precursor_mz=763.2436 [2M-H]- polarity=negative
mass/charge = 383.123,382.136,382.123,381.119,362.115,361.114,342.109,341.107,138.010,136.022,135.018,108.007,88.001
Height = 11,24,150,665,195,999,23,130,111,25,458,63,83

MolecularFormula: C17H17F3N4O3
What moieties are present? amide; benzene ring; morpholine; pyrazole; trifluoromethyl
Give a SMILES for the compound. c1(C(F)(F)F)cn[nH]c1C(=O)Nc1ccc(C)c(C(=O)N2CCOCC2)c1
Instrument: Bruker timsTOF Pro 2
Collision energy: 60 eV
CCS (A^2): 260.8
